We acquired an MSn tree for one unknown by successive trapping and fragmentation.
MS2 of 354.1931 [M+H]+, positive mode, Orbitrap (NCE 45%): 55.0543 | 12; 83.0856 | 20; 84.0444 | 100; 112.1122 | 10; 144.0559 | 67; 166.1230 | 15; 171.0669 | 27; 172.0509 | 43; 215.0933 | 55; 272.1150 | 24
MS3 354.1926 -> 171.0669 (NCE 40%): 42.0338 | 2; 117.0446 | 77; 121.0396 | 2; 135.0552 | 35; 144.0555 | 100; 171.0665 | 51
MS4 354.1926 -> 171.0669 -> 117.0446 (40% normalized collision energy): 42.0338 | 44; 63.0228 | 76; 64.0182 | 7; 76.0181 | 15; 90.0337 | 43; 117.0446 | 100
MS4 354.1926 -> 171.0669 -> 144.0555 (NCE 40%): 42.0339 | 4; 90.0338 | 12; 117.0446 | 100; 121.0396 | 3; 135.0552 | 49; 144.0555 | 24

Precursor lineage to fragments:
C19H24N5O2+ -(C10H17NO2)-> C9H7N4+ -(C2H2N2)-> C7H5N2+
C19H24N5O2+ -(C10H17NO2)-> C9H7N4+ -(CHN)-> C8H6N3+
{"formula": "C19H23N5O2", "smiles": "O=C(NC1CCN(C2CCCCC2)C1=O)c1ccnc(-c2ncc[nH]2)c1"}
